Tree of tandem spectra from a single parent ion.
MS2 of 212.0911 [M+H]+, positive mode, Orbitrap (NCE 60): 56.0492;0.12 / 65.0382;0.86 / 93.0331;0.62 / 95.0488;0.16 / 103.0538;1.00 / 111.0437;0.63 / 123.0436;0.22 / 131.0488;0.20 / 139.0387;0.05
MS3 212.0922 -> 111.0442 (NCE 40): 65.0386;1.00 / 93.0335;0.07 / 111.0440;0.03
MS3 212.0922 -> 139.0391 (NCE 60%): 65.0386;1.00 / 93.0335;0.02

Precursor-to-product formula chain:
C10H14NO4+ -(C4H7NO2)-> C6H7O2+
Which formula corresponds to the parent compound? C10H13NO4. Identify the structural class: Phenylpropanoids and polyketides / Phenylpropanoic acids. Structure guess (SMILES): CC(N)(Cc1ccc(O)c(O)c1)C(=O)O. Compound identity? methyldopa.
